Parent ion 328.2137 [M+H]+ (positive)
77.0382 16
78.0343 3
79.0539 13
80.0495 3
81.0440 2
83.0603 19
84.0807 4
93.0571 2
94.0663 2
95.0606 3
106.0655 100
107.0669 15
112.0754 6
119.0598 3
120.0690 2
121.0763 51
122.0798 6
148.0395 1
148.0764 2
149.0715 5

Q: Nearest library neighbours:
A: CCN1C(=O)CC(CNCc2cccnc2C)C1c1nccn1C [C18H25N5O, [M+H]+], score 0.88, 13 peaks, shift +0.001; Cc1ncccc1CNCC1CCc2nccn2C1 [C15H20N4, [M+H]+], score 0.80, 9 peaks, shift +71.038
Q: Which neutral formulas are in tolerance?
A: C18H25N5O (+1.6 ppm), C13H25F4N5 (+5.5 ppm), C15H31F2NO2S (+6.3 ppm), C15H29N5OS (-8.7 ppm), C18H30FNOS (+9.8 ppm); 18 CHNOPSFCl formulas within 10 ppm
Q: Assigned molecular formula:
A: C18H25N5O
Q: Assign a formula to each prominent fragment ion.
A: 121.0763 C7H9N2+, 106.0655 C7H8N+, 83.0603 C4H7N2+
Q: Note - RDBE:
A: 9
Q: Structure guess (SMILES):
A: CCN1C(=O)CC(CNCc2cnccc2C)C1c1nccn1C
Q: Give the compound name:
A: (4S,5R)-1-ethyl-5-(1-methyl-1H-imidazol-2-yl)-4-({[(4-methylpyridin-3-yl)methyl]amino}methyl)pyrrolidin-2-one
Q: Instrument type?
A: Bruker timsTOF Pro 2
Q: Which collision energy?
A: 60 eV
Q: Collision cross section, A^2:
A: 173.8
